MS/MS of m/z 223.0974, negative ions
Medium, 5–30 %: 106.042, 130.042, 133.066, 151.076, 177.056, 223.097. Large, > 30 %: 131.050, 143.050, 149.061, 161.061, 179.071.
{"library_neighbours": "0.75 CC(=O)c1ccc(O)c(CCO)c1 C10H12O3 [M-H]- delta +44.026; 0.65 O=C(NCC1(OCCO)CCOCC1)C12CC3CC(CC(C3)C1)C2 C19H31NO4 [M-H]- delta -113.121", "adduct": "[M-H]-", "neutral_mass": "224.1049", "formula": "C12H16O4", "fragments": "179.071 C10H11O3-, 161.061 C10H9O2-, 149.061 C9H9O2-, 143.050 C10H7O-, 131.050 C9H7O-", "class": "Phenylpropanoids and polyketides > Cinnamyl alcohols", "np_class": "Polyketides > Aromatic polyketides > Simple aromatic polyketides", "smiles": "CC(O)C(O)C=Cc1cccc(O)c1CO", "name": "Sordariol", "reported_from": "Sordaria macrospora", "instrument": "Orbitrap ID-X", "collision_energy": "NCE 20/30/60 merged"}
